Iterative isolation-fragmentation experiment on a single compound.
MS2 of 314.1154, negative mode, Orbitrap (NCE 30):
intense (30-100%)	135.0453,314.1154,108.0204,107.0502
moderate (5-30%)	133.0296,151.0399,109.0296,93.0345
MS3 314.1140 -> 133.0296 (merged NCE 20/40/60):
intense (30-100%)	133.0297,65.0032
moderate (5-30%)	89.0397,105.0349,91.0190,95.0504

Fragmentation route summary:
C16H16N3O4- -(C8H11N3O2)-> C8H5O2-
ADDUCT: [M-H]-
FORMULA: C16H17N3O4
SMILES: O=C(Cc1ccc2c(c1)OCO2)Nc1cnn(C2CCOC2)c1
